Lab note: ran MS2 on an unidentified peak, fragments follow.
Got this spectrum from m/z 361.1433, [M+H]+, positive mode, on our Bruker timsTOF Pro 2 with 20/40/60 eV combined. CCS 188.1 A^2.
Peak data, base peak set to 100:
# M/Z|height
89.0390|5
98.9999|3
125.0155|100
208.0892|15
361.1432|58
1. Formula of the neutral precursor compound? C18H21ClN4O2
2. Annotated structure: N(C(=O)c1ccc(OC)nn1)C1CCN(Cc2ccc(Cl)cc2)CC1
